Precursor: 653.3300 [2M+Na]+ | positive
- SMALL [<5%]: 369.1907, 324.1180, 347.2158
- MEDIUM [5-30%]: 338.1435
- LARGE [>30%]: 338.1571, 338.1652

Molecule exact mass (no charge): 315.1695. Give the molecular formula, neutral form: C16H21N5O2. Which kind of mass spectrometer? Bruker timsTOF Pro 2. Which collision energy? 20 eV. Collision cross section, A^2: 246.1.
